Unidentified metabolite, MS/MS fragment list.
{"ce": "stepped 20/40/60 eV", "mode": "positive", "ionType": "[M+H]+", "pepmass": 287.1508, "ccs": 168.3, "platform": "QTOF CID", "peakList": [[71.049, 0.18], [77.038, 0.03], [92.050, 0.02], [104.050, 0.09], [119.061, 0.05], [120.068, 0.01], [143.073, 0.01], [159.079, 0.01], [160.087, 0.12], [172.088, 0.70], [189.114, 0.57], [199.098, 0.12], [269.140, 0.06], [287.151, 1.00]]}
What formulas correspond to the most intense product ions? 189.114 C10H13N4+; 172.088 C10H10N3+; 71.049 C4H7O+. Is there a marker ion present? 77.038 = phenyl. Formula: C15H18N4O2. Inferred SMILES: C1CCOC1C(=O)NCCc1nc(-c2ccccc2)n[nH]1.
